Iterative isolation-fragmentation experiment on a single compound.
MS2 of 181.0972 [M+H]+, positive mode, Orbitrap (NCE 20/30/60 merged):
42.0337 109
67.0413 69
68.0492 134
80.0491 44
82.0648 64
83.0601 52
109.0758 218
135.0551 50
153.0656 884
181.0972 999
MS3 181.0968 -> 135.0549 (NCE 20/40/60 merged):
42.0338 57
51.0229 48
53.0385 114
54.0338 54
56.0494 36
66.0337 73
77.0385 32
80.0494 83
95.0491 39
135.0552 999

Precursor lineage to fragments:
C9H13N2O2+ -(C2H6O)-> C7H7N2O+
1. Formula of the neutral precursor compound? C9H12N2O2
2. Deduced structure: Cn1ncc(C(=O)O)c1C1CCC1
